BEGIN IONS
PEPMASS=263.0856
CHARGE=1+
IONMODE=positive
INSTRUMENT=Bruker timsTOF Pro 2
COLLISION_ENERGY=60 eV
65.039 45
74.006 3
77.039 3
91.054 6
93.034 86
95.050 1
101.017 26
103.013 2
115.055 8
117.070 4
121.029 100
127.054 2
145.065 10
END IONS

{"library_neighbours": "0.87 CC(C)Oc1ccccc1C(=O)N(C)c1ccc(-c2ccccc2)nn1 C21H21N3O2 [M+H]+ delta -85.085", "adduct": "[M+H]+", "candidate_formulas": "C13H11F5 (+0.9 ppm), C13H14N2O2S (+2.8 ppm), C7H16F2N2O4S (-6.0 ppm), C15H12F2O2 (-8.4 ppm); 32 CHNOPSFCl formulas within 10 ppm", "formula": "C13H14N2O2S", "precursor_ion": "C13H15N2O2S+", "fragments": "145.065 C10H9O+; 121.029 C7H5O2+; 117.070 C9H9+; 115.055 C9H7+; 101.017 C3H5N2S+; 93.034 C6H5O+; 91.054 C7H7+; 65.039 C5H5+", "diagnostic_ions": "77.039 = phenyl", "smiles": "CC(C)Oc1ccccc1C(=O)Nc1nccs1"}
